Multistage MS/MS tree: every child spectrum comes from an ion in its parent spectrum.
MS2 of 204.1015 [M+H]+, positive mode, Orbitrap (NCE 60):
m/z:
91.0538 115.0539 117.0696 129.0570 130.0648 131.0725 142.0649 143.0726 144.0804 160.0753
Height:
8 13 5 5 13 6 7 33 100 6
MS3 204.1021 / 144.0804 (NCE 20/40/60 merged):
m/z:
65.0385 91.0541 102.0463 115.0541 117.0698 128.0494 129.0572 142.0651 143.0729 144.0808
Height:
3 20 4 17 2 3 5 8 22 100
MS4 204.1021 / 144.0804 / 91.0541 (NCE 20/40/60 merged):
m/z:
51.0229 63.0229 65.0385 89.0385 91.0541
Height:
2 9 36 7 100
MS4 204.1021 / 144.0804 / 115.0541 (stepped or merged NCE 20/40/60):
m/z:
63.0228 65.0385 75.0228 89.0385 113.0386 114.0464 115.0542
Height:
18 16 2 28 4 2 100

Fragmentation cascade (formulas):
C12H14NO2+, minus C2H4O2 gives C10H10N+, minus C3H3N gives C7H7+
C12H14NO2+, minus C2H4O2 gives C10H10N+, minus CH3N gives C9H7+
{"formula": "C12H13NO2", "smiles": "Cc1ccc2c(ccn2CCC(=O)O)c1"}
